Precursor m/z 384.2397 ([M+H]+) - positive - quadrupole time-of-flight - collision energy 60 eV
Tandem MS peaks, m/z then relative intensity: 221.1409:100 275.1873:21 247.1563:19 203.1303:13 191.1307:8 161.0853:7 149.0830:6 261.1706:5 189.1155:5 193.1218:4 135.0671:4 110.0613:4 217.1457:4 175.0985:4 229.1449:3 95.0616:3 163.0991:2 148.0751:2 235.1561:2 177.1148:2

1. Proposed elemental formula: C21H29N5O2
2. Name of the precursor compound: [1-(6-{4-[(3-methylpyridin-4-yl)oxy]piperidin-1-yl}pyrimidin-4-yl)piperidin-3-yl]methanol
3. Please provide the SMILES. Cc1cnccc1OC1CCN(c2cc(N3CCCC(CO)C3)ncn2)CC1
